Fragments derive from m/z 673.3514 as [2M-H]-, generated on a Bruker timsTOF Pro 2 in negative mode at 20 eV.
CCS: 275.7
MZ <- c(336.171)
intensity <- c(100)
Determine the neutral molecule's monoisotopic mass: 337.1790. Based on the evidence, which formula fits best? C20H23N3O2. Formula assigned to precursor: C40H45N6O4-.
